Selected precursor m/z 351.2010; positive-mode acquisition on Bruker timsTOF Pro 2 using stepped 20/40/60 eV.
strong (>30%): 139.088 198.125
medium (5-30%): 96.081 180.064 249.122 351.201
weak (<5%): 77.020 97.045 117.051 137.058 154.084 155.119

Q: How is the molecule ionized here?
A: [M+H]+
Q: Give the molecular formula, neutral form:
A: C15H25F3N4O2
Q: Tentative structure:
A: CNC(=O)CN1CCC(NC(=O)N2CCCC(C(F)(F)F)C2)CC1
